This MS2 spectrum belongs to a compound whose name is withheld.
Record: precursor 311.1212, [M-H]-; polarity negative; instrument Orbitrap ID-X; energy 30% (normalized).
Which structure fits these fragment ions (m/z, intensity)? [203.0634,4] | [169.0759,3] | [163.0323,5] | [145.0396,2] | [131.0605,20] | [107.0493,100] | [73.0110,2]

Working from [M-H]-: M = 311.1212 + 1.0073 = 312.1285 Da.
5 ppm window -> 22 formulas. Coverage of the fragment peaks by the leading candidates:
C15H18F2N2O3 -0.2 ppm, 92%
C10H16N8O4 -3.1 ppm, 97%
C18H20N2OS -3.7 ppm, 100%
C10H16N8O4 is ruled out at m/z 73.0110, a fragment that C18H20N2OS explains as C3H5S-.
Fragments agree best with C18H20N2OS, which has 10 rings plus double bonds and a -3.7 ppm error.
Candidate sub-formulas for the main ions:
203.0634 C11H11N2S-, loss of C7H8O
163.0323 C8H7N2S-, loss of C10H12O
131.0605 C8H7N2-, loss of C10H12OS
107.0493 C7H7O-, loss of C11H12N2S
Annotation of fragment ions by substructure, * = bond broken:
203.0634 *CCCSCc1nc2ccccc2[nH]1
163.0323 *SCc1nc2ccccc2[nH]1
131.0605 *Cc1nc2ccccc2[nH]1
107.0493 *Oc1cccc(C)c1
Match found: C18H20N2OS / Cc1cccc(OCCCSCc2nc3ccccc3[nH]2)c1
